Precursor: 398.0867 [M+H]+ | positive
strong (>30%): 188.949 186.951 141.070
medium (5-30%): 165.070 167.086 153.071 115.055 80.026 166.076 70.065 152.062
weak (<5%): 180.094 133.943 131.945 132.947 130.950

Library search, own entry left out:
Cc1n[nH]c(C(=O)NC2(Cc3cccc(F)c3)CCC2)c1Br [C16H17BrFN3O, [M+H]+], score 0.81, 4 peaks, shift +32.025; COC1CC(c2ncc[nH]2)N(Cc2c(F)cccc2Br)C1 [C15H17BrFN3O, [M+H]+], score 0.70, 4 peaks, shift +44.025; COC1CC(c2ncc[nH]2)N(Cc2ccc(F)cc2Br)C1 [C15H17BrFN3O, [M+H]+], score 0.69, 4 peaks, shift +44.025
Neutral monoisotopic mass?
397.0790
What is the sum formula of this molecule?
C20H20BrN3O
Fragment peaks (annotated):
186.951 C5H4BrN2O+, 167.086 C13H11+, 166.076 C13H10+, 165.070 C13H9+, 153.071 C12H9+, 152.062 C12H8+, 141.070 C11H9+, 70.065 C4H8N+
Key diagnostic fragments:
70.065 = pyrrolinium (proline/pyrrolidine immonium)
Q: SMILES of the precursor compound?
Cc1n[nH]c(C(=O)N2CCCC2Cc2cccc3ccccc23)c1Br
What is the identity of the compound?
4-bromo-3-methyl-5-{2-[(naphthalen-1-yl)methyl]pyrrolidine-1-carbonyl}-1H-pyrazole
Which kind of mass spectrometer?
Bruker timsTOF Pro 2
Which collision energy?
60 eV
Collision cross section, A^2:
170.5
